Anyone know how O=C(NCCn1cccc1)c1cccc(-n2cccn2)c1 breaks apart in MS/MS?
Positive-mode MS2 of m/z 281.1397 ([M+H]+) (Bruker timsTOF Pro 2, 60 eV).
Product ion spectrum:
68.0500 10
75.0235 3
89.0391 36
90.0337 12
91.0549 12
96.0438 7
115.0545 9
116.0499 100
117.0453 37
118.0653 3
130.0656 17
131.0742 16
132.0815 6
142.0530 41
143.0612 56
171.0533 3
CCS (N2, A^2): 163.7
